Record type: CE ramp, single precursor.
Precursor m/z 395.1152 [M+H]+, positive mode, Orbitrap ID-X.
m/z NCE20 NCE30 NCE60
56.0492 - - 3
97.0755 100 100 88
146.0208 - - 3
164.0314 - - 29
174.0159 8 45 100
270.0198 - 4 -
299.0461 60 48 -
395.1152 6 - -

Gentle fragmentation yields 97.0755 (C5H9N2+) as the main ion, while stronger fragmentation makes 174.0159 (C7H3F3NO+) the main ion.
Top-ranked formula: C18H17F3N4OS
What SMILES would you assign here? Cc1cc(C)n(C(CNC(=O)c2ccc(C(F)(F)F)nc2)c2ccsc2)n1
